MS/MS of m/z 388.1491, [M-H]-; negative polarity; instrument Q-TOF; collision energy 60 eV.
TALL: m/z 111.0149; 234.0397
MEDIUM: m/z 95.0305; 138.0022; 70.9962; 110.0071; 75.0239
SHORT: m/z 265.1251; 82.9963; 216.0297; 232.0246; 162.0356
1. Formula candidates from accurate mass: C20H24FN3O2S (-2.4 ppm), C18H29FNO3PS (-6.7 ppm), C12H23N9O4S (-7.7 ppm), C22H22F3NO2 (-10.0 ppm); 101 CHNOPSFCl formulas within 10 ppm
2. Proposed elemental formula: C20H24FN3O2S
3. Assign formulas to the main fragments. 234.0397 C12H9FNOS-, 216.0297 C12H7FNS-, 138.0022 C6H4NOS-, 111.0149 C5H5NS-, 110.0071 C5H4NS-, 95.0305 C6H4F-, 75.0239 C6H3-
4. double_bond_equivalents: 10
5. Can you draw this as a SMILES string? Cc1cc(NC(=O)c2cccc(F)c2)sc1C(=O)NCCC1CCCNC1
